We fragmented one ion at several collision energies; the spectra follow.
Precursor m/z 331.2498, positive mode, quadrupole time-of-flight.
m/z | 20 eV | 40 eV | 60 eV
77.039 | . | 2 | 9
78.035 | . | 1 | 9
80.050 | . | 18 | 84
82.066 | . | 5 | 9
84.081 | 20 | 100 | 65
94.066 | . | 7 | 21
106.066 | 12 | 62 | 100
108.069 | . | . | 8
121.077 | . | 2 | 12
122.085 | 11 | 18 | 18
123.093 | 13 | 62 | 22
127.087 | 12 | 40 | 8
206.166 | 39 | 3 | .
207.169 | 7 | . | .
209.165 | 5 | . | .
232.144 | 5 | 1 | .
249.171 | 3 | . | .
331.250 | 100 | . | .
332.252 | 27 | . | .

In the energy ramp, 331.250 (C19H31N4O+) starts as the base peak and 106.066 (C7H8N+) ends as it.
1. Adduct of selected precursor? [M+H]+
2. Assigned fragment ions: 206.166 C12H20N3+; 127.087 C6H11N2O+; 123.093 C7H11N2+; 122.085 C7H10N2+; 121.077 C7H9N2+; 106.066 C7H8N+; 94.066 C6H8N+; 84.081 C5H10N+
3. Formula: C19H30N4O
4. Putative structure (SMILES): CC(NC1CCN(C(=O)NC2CCCCC2)CC1)c1ccncc1
5. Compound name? N-cyclohexyl-4-{[1-(pyridin-4-yl)ethyl]amino}piperidine-1-carboxamide
